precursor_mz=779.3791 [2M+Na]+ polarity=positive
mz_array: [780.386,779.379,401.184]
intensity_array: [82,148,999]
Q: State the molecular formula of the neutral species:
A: C23H26N2O3
Q: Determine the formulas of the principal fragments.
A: 401.184 C23H26N2NaO3+
Q: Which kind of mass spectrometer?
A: Bruker timsTOF Pro 2
Q: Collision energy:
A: 20 eV
Q: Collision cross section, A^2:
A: 266.3
